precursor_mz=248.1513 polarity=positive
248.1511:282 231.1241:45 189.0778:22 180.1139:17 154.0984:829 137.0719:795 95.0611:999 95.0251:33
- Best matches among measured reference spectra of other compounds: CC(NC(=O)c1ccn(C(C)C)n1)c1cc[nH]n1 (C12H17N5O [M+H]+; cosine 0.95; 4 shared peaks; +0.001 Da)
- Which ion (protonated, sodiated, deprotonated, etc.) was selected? [M+H]+
- Proposed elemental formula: C12H17N5O
- MS2 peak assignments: 154.0984 C7H12N3O+, 137.0719 C7H9N2O+, 95.0611 C5H7N2+
- Canonical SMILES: CC(NC(=O)c1ccn(C(C)C)n1)c1ncc[nH]1
- MS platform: Bruker timsTOF Pro 2
- Collision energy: 20 eV
- Collision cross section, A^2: 160.7
